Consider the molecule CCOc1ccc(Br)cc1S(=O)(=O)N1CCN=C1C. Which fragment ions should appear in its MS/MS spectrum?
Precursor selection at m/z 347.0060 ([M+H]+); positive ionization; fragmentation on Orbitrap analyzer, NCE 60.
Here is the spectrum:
high [> 30 %]:
218.9112 [C6H4BrO2S+] / 190.9161 [C5H4BrOS+] / 142.9490 [C5H4Br+]
mid [5–30 %]:
138.0133 [C7H6OS+] / 137.0055 [C7H5OS+] / 120.0568 [C8H8O+] / 111.9976 / 91.0540 [C7H7+] / 85.0759 [C4H9N2+] / 83.0602 [C4H7N2+] / 44.9793
low [≤ 5 %]:
198.9393 / 166.0081 [C8H6O2S+] / 119.0491 [C8H7O+] / 92.0619 [C7H8+] / 84.0680 [C4H8N2+] / 84.0027 / 55.0416 [C3H5N+]
